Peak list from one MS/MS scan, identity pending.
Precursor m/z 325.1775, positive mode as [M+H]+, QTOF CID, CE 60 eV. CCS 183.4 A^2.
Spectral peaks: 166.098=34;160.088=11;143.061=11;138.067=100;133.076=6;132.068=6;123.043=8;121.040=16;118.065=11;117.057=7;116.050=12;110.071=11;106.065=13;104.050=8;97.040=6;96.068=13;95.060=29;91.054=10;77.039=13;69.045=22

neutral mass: 324.1699
fragments: 166.098 C8H12N3O+, 138.067 C6H8N3O+, 121.040 C6H5N2O+, 95.060 C5H7N2+, 69.045 C3H5N2+
diagnostic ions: 77.039 = phenyl
formula: C17H20N6O
rdbe: 11
smiles: N(C(=O)Nc1c(C)nn(CC)c1C)c1ccn(-c2ccccc2)n1
